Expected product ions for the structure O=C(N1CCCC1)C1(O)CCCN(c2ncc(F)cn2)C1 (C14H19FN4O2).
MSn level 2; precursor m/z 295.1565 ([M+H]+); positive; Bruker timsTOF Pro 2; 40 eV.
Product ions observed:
mz <- c(72.0820, 98.0606, 99.0361, 126.0470, 140.0625, 152.0625, 163.0548, 166.0779, 168.0573, 178.0782, 196.0891, 206.0733)
intensity <- c(10, 28, 2, 82, 12, 3, 2, 4, 11, 37, 100, 29)
Collision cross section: 162.9
